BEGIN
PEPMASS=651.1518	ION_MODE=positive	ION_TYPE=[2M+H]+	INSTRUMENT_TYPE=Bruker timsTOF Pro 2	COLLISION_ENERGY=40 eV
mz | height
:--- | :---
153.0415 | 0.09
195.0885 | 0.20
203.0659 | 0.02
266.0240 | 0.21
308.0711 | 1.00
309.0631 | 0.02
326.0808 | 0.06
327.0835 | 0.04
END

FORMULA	C13H15N3O5S
FRAGMENTS	326.0808 C13H16N3O5S+
SMILES	CCCOc1ccc(C(=O)O)cc1NS(=O)(=O)c1c[nH]cn1
NAME	3-(1H-imidazole-4-sulfonamido)-4-propoxybenzoic acid
